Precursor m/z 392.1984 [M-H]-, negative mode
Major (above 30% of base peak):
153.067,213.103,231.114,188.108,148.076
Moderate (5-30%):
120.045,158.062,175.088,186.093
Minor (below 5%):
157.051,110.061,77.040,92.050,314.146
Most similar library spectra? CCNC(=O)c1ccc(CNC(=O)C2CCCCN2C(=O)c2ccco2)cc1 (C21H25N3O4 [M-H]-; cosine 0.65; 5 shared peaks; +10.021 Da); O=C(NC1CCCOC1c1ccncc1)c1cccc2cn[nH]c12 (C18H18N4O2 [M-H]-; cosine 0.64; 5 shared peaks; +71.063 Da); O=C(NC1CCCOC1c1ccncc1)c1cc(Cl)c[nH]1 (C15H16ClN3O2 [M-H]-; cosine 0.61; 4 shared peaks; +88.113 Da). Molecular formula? C23H27N3O3. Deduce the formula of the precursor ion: C23H26N3O3-. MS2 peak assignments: 231.114 C13H15N2O2-, 213.103 C13H13N2O-, 188.108 C12H14NO-, 153.067 C7H9N2O2-, 148.076 C9H10NO-. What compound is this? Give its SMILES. CCNC(=O)c1ccc(CNC(=O)C2CCCCN2C(=O)c2ccccc2)cc1. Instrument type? Bruker timsTOF Pro 2. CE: 40 eV. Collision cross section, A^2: 196.0.
